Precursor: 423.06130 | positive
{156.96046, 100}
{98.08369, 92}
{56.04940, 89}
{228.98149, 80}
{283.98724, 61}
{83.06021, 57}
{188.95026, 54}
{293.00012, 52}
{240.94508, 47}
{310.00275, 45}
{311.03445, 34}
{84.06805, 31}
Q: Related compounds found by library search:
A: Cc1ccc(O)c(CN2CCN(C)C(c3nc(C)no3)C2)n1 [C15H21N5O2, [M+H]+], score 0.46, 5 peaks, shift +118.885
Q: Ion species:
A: [M+H]+
Q: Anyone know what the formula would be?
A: C18H16Cl2N4O4
Q: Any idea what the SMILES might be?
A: Cc1nonc1CN1CCN(C(=O)c2cc(=O)c3cc(Cl)cc(Cl)c3o2)CC1
Q: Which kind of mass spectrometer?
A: Orbitrap ID-X
Q: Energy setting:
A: NCE 60
